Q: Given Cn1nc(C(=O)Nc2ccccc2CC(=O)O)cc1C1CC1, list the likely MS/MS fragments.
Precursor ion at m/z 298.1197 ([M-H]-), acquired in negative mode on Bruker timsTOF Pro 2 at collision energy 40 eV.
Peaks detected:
121.076 999 C7H9N2-
132.044 541 C8H6NO-
254.129 131 C15H16N3O-
CCS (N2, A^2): 176.5
